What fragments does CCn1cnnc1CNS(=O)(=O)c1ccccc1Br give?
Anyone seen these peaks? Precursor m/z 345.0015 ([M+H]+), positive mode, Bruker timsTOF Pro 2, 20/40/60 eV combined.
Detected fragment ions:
+++ (over 30%) at m/z 345.0023 [C11H14BrN4O2S+]; 110.0718 [C5H8N3+]; 154.9499 [C6H4Br+].
++ (5 to 30%) at m/z 70.0400 [C2H4N3+]; 97.0515 [C3H5N4+]; 125.0827 [C5H9N4+]; 98.0717 [C4H8N3+]; 82.0399 [C3H4N3+]; 218.9120 [C6H4BrO2S+]; 317.9728; 182.9555; 75.0232 [C6H3+]; 76.0315 [C6H4+].
